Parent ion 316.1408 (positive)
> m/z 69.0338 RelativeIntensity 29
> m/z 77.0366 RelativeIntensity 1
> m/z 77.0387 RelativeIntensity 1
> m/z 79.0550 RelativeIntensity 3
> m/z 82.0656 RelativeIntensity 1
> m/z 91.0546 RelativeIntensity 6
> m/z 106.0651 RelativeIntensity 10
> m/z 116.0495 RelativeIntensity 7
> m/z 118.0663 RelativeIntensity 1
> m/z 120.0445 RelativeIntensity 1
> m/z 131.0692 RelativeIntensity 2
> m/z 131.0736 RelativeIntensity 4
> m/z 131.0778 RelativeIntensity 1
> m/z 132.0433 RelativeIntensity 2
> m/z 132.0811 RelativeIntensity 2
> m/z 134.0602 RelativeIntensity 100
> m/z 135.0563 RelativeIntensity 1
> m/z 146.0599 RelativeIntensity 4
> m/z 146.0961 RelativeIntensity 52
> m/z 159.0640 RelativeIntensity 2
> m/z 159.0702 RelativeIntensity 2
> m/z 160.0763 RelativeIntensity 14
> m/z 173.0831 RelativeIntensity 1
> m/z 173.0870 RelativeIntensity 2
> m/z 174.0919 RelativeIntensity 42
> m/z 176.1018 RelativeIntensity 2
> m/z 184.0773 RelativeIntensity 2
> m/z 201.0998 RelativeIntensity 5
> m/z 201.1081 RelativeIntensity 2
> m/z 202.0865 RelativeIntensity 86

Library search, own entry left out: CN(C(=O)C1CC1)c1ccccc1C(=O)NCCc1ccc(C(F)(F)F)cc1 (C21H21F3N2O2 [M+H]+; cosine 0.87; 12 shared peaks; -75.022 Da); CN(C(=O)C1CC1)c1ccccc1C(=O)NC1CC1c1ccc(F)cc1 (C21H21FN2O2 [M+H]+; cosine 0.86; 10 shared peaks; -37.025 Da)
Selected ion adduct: [M+H]+
What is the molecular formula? C15H17N5O3
Precursor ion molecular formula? C15H18N5O3+
What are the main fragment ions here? 202.0865 C12H12NO2+, 174.0919 C11H12NO+, 160.0763 C10H10NO+, 146.0961 C10H12N+, 134.0602 C8H8NO+, 116.0495 C8H6N+, 106.0651 C7H8N+, 69.0338 C4H5O+
Which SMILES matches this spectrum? CN(C(=O)C1CC1)c1ccccc1C(=O)NCc1n[nH]c(=O)[nH]1
Which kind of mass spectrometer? Bruker timsTOF Pro 2
Energy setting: 40 eV
CCS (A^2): 163.3
